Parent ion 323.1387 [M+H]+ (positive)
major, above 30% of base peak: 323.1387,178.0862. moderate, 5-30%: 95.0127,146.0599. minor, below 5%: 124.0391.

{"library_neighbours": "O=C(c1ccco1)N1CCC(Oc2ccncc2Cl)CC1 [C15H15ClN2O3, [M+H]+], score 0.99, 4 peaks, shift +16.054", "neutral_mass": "322.1317", "candidate_formulas": "C19H18N2O3 (-1.0 ppm), C13H23ClF4O2 (-2.6 ppm), C12H15FN8O2 (+3.8 ppm), C14H21F3N2OS (-3.9 ppm); 24 CHNOPSFCl formulas within 5 ppm", "formula": "C19H18N2O3", "fragments": "178.0862 C10H12NO2+; 146.0599 C9H8NO+; 95.0127 C5H3O2+", "groups": "amide; benzene ring; pyridine; piperidine; furan", "smiles": "O=C(c1ccoc1)N1CCC(Oc2cccc3cccnc23)CC1", "instrument": "Orbitrap ID-X", "collision_energy": "NCE 20%"}
